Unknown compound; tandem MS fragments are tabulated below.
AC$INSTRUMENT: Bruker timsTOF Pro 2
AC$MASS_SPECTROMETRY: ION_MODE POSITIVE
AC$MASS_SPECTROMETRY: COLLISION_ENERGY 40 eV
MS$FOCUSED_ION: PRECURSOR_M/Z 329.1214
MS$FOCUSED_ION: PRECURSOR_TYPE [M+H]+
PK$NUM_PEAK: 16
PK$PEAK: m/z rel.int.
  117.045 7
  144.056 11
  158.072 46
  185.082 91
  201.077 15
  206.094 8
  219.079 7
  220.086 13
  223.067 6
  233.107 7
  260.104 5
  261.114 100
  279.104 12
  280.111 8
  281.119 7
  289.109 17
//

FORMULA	C17H14F2N4O
SMILES	Cc1nc(-c2cccc(NC(=O)C(F)(F)c3ccccc3)c2)n[nH]1
NAME	2,2-difluoro-N-[3-(5-methyl-1H-1,2,4-triazol-3-yl)phenyl]-2-phenylacetamide
